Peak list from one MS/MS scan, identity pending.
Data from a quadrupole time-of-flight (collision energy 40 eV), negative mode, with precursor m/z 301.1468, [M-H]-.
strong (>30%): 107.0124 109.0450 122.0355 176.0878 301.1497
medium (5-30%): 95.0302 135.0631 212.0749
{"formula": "C16H19FN4O", "smiles": "Cn1nccc1NC(=O)N1CCC(Cc2ccc(F)cc2)C1"}
